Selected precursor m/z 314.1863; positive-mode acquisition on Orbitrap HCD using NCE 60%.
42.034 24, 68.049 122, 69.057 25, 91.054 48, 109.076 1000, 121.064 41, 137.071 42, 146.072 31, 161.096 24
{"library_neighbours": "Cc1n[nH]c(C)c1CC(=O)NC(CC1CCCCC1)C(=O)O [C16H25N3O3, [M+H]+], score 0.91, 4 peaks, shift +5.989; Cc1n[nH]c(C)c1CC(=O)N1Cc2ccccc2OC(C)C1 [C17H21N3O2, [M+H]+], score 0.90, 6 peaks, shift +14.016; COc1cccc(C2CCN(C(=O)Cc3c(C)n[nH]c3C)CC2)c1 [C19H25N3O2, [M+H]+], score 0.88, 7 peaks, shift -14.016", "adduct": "[M+H]+", "formula": "C18H23N3O2", "precursor_ion": "C18H24N3O2+", "groups": "amide; methoxy; benzene ring; pyrrolidine; pyrazole", "smiles": "COc1ccc(C2CCN(C(=O)Cc3c(C)n[nH]c3C)C2)cc1"}
